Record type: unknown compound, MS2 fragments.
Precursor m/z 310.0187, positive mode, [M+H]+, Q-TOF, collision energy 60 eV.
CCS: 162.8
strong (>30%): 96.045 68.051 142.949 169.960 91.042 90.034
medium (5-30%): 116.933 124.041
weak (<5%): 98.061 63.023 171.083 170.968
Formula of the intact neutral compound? C12H12BrN3O2. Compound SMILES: Cc1nc(C)c(C(=O)NCc2cc(Br)ccn2)o1.
